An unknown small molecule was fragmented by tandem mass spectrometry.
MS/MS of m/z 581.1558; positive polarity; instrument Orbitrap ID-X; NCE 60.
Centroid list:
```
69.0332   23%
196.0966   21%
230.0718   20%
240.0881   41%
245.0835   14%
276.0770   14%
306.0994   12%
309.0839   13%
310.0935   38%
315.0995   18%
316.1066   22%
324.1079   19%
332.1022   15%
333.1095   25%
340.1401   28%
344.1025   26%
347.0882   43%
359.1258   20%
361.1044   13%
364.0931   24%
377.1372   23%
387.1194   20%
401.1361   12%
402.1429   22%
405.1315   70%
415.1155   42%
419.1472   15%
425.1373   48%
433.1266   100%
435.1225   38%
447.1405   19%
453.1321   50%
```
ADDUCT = [M+H]+
FORMULA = C23H26FN6O9P
GROUPS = lactam, methoxy, aniline nitrogen, phosphate, benzene ring, pyridine, pyrimidine
SMILES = COc1cc(Nc2ncc(F)c(Nc3ccc4c(n3)N(COP(=O)(O)O)C(=O)C(C)(C)O4)n2)cc(OC)c1OC
NAME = Fostamatinib
